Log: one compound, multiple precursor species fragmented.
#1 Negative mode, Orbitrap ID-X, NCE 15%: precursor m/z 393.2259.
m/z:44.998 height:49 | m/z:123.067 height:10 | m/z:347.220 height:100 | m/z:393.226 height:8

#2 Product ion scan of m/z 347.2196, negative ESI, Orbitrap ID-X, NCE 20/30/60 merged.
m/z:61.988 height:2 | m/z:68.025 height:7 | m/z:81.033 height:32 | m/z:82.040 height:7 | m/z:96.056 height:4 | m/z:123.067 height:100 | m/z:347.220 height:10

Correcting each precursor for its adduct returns 348.2277 from 393.2259 as [M+HCOO]-, 348.2269 from 347.2196 as [M-H]-.
- Elemental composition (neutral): C17H28N6O2
- Give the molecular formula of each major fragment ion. from the [M+HCOO]- precursor, 347.220 C17H27N6O2-; 123.067 C5H7N4-
- Identify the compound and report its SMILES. O=C(NCC1(N2CCOCC2)CCCCC1)N1CCn2cnnc2C1
